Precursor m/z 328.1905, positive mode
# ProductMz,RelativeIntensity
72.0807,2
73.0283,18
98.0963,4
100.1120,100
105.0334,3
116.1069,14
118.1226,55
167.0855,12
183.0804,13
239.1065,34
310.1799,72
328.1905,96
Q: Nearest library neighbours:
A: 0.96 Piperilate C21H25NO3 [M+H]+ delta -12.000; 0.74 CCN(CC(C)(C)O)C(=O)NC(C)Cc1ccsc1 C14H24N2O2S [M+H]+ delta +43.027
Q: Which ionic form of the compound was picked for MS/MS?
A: [M+H]+
Q: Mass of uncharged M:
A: 327.1834
Q: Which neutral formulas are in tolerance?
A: C18H27F2NS (0.0 ppm), C20H25NO3 (-0.7 ppm), C14H26N5O2P (+2.5 ppm), C15H28F3NOS (-3.5 ppm); 15 CHNOPSFCl formulas within 5 ppm
Q: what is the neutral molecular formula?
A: C20H25NO3
Q: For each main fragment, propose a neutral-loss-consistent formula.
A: 310.1799 C20H24NO2+; 239.1065 C16H15O2+; 183.0804 C13H11O+; 167.0855 C13H11+; 118.1226 C6H16NO+; 116.1069 C6H14NO+; 100.1120 C6H14N+; 73.0283 C3H5O2+
Q: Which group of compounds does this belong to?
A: Benzene and substituted derivatives / Diphenylmethanes
Q: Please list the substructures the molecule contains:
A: ester, alcohol, tertiary amine, benzene ring
Q: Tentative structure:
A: c1ccccc1C(O)(C(=O)OCCN(CC)CC)c1ccccc1
Q: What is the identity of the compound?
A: Benactyzine
Q: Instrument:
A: Orbitrap ID-X
Q: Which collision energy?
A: NCE 20
